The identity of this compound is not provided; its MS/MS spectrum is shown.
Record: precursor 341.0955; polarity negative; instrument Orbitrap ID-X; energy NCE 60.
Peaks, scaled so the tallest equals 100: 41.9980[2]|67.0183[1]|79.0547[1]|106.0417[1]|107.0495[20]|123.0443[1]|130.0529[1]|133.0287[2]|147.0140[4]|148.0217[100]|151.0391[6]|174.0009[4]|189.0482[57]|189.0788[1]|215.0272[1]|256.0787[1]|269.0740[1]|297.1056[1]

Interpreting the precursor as [M-H]- gives M = 341.0955 + 1.0073, i.e. 342.1028 Da.
Mass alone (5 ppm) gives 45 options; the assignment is C18H18N2O3S, error -3.0 ppm, RDBE 11.
Can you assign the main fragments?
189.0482 C10H9N2S-, loss of C8H8O3
151.0391 C8H7O3-, loss of C10H10N2S
107.0495 C7H7O-, loss of C11H10N2O2S
Structural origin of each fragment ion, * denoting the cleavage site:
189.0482 *Nc1ccc(-c2csc(C)n2)cc1
151.0391 *C(=O)C1CC=CCC1C(=O)O
Result: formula C18H18N2O3S, SMILES C(=O)(O)C1CC=CCC1C(=O)Nc1ccc(-c2csc(C)n2)cc1
